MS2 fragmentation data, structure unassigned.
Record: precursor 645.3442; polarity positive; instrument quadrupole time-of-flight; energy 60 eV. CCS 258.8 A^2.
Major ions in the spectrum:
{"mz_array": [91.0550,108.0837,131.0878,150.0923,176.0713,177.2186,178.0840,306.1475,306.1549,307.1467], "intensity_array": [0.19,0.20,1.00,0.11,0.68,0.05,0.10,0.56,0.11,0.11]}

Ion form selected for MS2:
[2M+H]+
Best-matching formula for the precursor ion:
C40H45N4O4+
Interpreted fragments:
306.1475 C20H20NO2+; 176.0713 C10H10NO2+; 91.0550 C7H7+
Neutral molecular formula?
C20H22N2O2
Degrees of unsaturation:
11
Functional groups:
amide; benzene ring
Putative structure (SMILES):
Cc1c(NC(=O)CC2CCCc3ccccc32)cccc1C(N)=O
Proposed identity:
2-methyl-3-[2-(1,2,3,4-tetrahydronaphthalen-1-yl)acetamido]benzamide
